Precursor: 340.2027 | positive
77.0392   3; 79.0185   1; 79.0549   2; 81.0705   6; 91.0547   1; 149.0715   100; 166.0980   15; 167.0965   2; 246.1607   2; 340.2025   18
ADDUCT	[M+H]+
CANDIDATE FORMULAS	C13H25N9S (+0.2 ppm), C15H28F3N3S (-0.5 ppm), C20H25N3O2 (+2.2 ppm), C10H23F2N9O2 (+3.4 ppm); 29 CHNOPSFCl formulas within 10 ppm
FORMULA	C20H25N3O2
PRECURSOR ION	C20H26N3O2+
FRAGMENTS	166.0980 C8H12N3O+; 149.0715 C8H9N2O+; 81.0705 C6H9+
SMILES	O=C(NC1CCC(Oc2ccccc2)CC1)c1cc2n(n1)CCCC2
INSTRUMENT	Bruker timsTOF Pro 2
COLLISION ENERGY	stepped 20/40/60 eV
CCS	193.9
